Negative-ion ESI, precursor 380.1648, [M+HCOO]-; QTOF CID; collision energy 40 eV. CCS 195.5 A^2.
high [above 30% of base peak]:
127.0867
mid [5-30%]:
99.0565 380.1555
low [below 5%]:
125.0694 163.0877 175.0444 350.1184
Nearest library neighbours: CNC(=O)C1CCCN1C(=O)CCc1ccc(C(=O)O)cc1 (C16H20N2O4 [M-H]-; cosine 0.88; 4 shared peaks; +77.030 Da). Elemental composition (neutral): C17H25N3O2S. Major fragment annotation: 127.0867 C6H11N2O-; 125.0694 C6H9N2O-; 99.0565 C4H7N2O-. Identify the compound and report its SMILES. CNC(=O)C1CCCN1C(=O)NCc1cc2c(s1)CCCCC2. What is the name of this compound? N1-({4H,5H,6H,7H,8H-cyclohepta[b]thiophen-2-yl}methyl)-N2-methylpyrrolidine-1,2-dicarboxamide.
